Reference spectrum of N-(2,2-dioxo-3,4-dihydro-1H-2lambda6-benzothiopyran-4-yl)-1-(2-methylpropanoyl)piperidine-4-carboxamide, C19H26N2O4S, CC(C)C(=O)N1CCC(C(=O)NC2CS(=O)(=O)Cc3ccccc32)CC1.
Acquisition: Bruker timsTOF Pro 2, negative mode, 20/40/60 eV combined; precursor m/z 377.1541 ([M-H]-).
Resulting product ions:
major (over 30%): m/z 313.193 [C19H25N2O2-] / 377.155 [C19H25N2O4S-]
moderate (5 to 30%): m/z 86.061 [C4H8NO-] / 115.055 [C9H7-] / 154.124 [C9H16NO-] / 179.018 [C9H7O2S-] / 197.130 [C10H17N2O2-] / 283.182 [C18H23N2O-]
minor (up to 5%): m/z 226.124 [C15H16NO-] / 243.151 [C15H19N2O-]
Ion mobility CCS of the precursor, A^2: 206.5
